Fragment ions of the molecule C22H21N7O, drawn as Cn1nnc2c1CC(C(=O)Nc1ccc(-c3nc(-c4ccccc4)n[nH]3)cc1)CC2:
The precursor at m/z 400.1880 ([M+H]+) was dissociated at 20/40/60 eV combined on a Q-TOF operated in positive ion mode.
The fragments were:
mz:400.189 | intensity:100
mz:108.082 | intensity:21
mz:235.099 | intensity:19
mz:291.125 | intensity:18
mz:237.114 | intensity:13
mz:331.156 | intensity:9
mz:263.098 | intensity:8
mz:93.058 | intensity:7
mz:372.183 | intensity:5
mz:238.105 | intensity:4
mz:136.088 | intensity:3
